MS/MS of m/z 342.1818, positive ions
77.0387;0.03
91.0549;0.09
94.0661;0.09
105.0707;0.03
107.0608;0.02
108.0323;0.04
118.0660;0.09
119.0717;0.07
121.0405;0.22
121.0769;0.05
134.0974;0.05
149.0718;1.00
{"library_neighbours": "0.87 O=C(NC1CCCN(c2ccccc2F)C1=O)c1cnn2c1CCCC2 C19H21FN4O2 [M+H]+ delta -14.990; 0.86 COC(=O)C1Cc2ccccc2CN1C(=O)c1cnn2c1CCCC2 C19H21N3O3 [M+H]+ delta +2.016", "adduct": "[M+H]+", "formula": "C19H23N3O3", "rdbe": "10", "name": "methyl 3-[N-(2-methylphenyl)-1-{4H,5H,6H,7H-pyrazolo[1,5-a]pyridin-3-yl}formamido]propanoate", "smiles": "COC(=O)CCN(C(=O)c1cnn2c1CCCC2)c1ccccc1C", "instrument": "Bruker timsTOF Pro 2", "collision_energy": "60 eV", "ccs": "181.2"}
